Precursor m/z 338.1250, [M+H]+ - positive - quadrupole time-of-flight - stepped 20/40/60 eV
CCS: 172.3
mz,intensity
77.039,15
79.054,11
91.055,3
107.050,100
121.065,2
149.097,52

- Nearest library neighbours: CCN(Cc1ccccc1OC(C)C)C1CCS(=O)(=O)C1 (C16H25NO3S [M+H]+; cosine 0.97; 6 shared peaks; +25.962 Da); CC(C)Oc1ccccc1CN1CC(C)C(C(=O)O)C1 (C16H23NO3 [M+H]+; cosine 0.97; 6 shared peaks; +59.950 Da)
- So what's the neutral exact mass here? 337.1170
- Which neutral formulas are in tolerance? C12H18F3N5OS (-2.1 ppm), C17H23NO2S2 (+2.1 ppm), C16H19NO7 (+4.7 ppm), C17H15F4N3 (-7.4 ppm); 58 CHNOPSFCl formulas within 10 ppm
- Formula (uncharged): C17H23NO2S2
- Which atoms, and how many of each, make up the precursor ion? C17H24NO2S2+
- Fragment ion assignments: 149.097 C10H13O+; 107.050 C7H7O+; 77.039 C6H5+
- Do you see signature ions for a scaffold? 91.055 = benzyl/tropylium, 77.039 = phenyl
- Functional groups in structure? benzene ring, thiazole
- Identify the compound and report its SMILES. CC(C)Oc1ccccc1CS(=O)Cc1csc(C(C)C)n1
